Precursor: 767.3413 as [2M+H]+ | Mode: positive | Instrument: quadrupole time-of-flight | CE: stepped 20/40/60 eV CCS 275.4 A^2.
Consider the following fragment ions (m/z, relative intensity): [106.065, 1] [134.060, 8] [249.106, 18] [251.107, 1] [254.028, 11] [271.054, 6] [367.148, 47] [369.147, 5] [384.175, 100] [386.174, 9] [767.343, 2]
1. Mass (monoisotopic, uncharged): 383.1667
2. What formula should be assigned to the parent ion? C42H51N6O4S2+
3. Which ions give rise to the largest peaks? 254.028 C14H8NO2S+; 249.106 C13H17N2OS+; 134.060 C8H8NO+
4. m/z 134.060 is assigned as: C8H8NO+
5. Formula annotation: C21H25N3O2S
6. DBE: 11
7. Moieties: amide; thioether; benzene ring; pyridine; long alkyl chain
8. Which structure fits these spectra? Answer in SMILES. NC(=O)c1ccc(CSc2ncccc2C(=O)N2CCCCCCC2)cc1
